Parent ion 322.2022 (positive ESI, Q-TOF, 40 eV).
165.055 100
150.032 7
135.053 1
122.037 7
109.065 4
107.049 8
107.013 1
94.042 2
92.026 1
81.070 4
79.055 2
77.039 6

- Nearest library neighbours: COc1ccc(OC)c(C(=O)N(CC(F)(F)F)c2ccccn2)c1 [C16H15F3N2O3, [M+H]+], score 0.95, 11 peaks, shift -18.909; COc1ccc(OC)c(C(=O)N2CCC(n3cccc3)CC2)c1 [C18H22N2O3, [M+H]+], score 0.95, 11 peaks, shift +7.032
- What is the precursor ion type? [M+H]+
- Mass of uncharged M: 321.1940
- Formulas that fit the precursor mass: C11H24F5N5 (-0.8 ppm), C18H27NO4 (+2.8 ppm), C12H28N5O3P (+6.1 ppm), C19H28FNS (+7.1 ppm), C13H25F2N5O2 (-8.4 ppm); 15 CHNOPSFCl formulas within 10 ppm
- What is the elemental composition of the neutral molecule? C18H27NO4
- MS2 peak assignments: 165.055 C9H9O3+; 150.032 C8H6O3+; 122.037 C7H6O2+; 109.065 C7H9O+; 107.049 C7H7O+; 81.070 C6H9+; 77.039 C6H5+
- Report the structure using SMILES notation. COc1ccc(OC)c(C(=O)NC(CCO)C2CCCCC2)c1
